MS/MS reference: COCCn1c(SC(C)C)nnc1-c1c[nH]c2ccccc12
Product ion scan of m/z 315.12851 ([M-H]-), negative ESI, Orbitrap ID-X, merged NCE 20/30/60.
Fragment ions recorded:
mz:57.97509 | height:15; mz:141.04502 | height:57; mz:155.04804 | height:2; mz:173.01703 | height:5; mz:214.03094 | height:8; mz:227.03868 | height:3; mz:239.03866 | height:3; mz:240.04649 | height:4; mz:241.05438 | height:8; mz:257.04924 | height:7; mz:272.07307 | height:100; mz:273.08110 | height:11; mz:315.12820 | height:40
